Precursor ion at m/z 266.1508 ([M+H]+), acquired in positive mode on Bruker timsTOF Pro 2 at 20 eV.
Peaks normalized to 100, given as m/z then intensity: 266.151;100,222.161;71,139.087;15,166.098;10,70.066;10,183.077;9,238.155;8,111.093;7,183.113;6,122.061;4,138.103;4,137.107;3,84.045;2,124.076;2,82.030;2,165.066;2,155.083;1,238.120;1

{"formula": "C13H19N3O3", "groups": "lactam", "name": "5-tert-butyl-3-(1-cyclopropyl-2-oxopyrrolidin-3-yl)-2,3-dihydro-1,3,4-oxadiazol-2-one", "smiles": "CC(C)(C)c1nn(C2CCN(C3CC3)C2=O)c(=O)o1"}
